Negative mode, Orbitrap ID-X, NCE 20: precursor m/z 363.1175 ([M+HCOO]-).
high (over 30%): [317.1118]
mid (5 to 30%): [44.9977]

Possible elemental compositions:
C14H17F3N2O3 (+0.5 ppm), C16H21ClF2O2 (-1.6 ppm), C12H22N4O2S2 (+2.8 ppm), C10H19N6O4P (-3.9 ppm), C10H24FN2O4PS (+4.6 ppm); 27 CHNOPSFCl formulas within 5 ppm
Give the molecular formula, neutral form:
C14H17F3N2O3
Fragmentation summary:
317.1118 C14H16F3N2O3-
Which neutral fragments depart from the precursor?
CH2O2 (formic acid from the adduct) to 317.1118
Propose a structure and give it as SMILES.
CC1(O)CCN(C(=O)Nc2ccc(OC(F)(F)F)cc2)CC1
